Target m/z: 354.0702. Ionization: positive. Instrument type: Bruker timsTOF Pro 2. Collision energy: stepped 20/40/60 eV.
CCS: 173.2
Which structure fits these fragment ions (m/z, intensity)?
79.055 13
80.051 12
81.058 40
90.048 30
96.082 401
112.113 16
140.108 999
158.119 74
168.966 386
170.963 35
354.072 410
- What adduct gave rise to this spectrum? [M+H]+
- State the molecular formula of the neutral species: C16H20BrNO3
- Molecular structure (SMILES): O=C(O)CCC1CCCN(C(=O)Cc2ccc(Br)cc2)C1
- Library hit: 3-{1-[2-(4-bromophenyl)acetyl]piperidin-3-yl}propanoic acid
